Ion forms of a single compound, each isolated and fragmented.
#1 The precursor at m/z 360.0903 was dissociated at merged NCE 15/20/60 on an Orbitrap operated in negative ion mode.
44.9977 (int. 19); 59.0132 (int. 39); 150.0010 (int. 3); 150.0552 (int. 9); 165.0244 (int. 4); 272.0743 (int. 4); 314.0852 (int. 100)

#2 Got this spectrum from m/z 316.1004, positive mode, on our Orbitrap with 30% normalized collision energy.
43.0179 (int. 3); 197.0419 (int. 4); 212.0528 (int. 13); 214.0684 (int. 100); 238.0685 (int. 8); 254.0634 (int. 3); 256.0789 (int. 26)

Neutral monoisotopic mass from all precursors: 315.0921 from 360.0903 as [M+HCOO]-; 315.0931 from 316.1004 as [M+H]+.
Deduce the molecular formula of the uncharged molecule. C17H17NO3S. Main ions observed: from the [M+H]+ precursor, 256.0789 C15H14NOS+, 238.0685 C15H12NS+, 214.0684 C13H12NS+, 212.0528 C13H10NS+, 197.0419 C13H9S+. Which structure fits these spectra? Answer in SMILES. CC(=O)Nc1ccc(Sc2ccccc2COC(C)=O)cc1.
